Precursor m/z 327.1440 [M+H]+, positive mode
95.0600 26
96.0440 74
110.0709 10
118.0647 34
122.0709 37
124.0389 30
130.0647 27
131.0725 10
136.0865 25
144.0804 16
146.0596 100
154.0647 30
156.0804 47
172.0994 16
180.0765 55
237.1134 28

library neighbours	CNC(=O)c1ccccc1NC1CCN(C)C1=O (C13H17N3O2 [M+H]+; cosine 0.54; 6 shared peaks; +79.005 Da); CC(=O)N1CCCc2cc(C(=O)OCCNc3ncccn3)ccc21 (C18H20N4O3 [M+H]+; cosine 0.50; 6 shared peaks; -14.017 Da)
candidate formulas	C10H15FN10O2 (+1.2 ppm), C17H21ClF2N2 (+1.8 ppm), C7H19ClF4N8 (+3.0 ppm), C17H18N4O3 (-3.6 ppm); 25 CHNOPSFCl formulas within 5 ppm
formula	C17H18N4O3
fragments	180.0765 C8H10N3O2+, 156.0804 C11H10N+, 146.0596 C9H8NO+
smiles	C1CCN(c2nc(C)cc(C(=O)O)n2)CC1C(=O)c1ccccn1
instrument	Orbitrap ID-X
collision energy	NCE 60%
